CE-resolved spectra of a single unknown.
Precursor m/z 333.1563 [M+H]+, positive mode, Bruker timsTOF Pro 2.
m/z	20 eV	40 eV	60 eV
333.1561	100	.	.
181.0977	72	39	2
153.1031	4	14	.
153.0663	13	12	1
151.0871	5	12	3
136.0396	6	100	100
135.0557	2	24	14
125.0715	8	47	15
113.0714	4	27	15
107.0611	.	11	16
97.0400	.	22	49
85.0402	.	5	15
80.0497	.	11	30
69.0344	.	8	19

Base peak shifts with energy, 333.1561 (C16H21N4O4+) first, then 136.0396 (C7H6NO2+) at the top of the ramp.
1. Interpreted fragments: 181.0977 C9H13N2O2+, 153.1031 C8H13N2O+, 153.0663 C7H9N2O2+, 151.0871 C8H11N2O+, 136.0396 C7H6NO2+, 135.0557 C7H7N2O+, 125.0715 C6H9N2O+, 113.0714 C5H9N2O+
2. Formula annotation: C16H20N4O4
3. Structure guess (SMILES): C1(NC(=O)c2cc(C3CC3)on2)COCC1Oc1cnn(CC)c1
4. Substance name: 5-cyclopropyl-N-[(3S,4S)-4-[(1-ethyl-1H-pyrazol-4-yl)oxy]oxolan-3-yl]-1,2-oxazole-3-carboxamide
